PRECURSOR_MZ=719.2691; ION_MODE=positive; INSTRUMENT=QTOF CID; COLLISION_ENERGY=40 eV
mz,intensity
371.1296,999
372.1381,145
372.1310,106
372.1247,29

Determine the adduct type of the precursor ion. [2M+Na]+. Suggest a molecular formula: C17H18F2N4O2.
